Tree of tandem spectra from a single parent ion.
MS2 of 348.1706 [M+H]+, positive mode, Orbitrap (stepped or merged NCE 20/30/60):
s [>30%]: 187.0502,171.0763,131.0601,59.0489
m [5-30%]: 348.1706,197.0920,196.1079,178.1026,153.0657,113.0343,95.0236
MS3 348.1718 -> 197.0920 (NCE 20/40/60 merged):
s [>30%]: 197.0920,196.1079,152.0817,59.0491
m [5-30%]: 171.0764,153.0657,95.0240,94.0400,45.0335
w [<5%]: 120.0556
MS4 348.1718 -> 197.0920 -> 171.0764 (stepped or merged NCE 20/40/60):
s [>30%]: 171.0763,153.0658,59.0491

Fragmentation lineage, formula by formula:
C18H23FN3O3+ -(C9H10FN)-> C9H13N2O3+ -(C2H2)-> C7H11N2O3+
Anyone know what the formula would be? C18H22FN3O3
Structure, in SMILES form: COCCn1ccc(C(=O)N2CCOC(c3cccc(F)c3)C2C)n1
